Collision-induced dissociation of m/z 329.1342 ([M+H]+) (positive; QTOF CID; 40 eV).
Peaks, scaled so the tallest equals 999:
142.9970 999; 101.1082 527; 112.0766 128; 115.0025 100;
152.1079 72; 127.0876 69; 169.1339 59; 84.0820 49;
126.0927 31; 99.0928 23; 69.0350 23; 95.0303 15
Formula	C15H21FN2O3S
Smiles	CC1CN(C(=O)CC(C)S(=O)(=O)c2ccc(F)cc2)CCN1
